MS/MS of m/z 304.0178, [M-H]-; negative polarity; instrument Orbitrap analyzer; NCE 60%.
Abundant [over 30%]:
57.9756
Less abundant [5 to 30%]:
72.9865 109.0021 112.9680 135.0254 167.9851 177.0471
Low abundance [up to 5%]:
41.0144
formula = C11H7F4N3OS
fragments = 167.9851 C3HF3N3S-; 135.0254 C8H4FO-
smiles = O=C(Cc1ccc(F)cc1)Nc1nnc(C(F)(F)F)s1
name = 2-(4-fluorophenyl)-N-[5-(trifluoromethyl)-1,3,4-thiadiazol-2-yl]acetamide
